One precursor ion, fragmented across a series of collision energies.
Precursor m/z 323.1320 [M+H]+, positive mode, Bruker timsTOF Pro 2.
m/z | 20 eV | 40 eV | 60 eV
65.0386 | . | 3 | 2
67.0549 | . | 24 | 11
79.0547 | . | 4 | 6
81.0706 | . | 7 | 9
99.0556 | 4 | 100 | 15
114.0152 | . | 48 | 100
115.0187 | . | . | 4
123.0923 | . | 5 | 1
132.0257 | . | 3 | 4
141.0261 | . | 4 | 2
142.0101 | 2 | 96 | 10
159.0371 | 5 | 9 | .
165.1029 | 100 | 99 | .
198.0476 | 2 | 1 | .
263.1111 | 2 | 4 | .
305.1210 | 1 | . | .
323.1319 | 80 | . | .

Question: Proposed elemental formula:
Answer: C15H16F2N4O2
Question: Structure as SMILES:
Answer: C1C(Cc2nnc(C)o2)CCC1NC(=O)c1ncc(F)cc1F
